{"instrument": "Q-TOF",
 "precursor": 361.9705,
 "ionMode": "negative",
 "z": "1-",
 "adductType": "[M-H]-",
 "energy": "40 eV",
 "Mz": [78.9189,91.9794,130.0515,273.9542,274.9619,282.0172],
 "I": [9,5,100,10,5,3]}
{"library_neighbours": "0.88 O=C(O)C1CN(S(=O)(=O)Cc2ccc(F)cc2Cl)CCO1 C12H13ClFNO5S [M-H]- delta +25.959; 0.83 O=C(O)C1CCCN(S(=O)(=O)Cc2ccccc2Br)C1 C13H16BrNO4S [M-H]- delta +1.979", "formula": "C12H14BrNO5S", "fragments": "273.9542 C9H9BrNO2S-, 130.0515 C5H8NO3-, 91.9794 CH2NO2S-, 78.9189 Br-", "smiles": "O=C(O)C1CN(S(=O)(=O)Cc2ccccc2Br)CCO1", "name": "4-[(2-bromophenyl)methanesulfonyl]morpholine-2-carboxylic acid"}
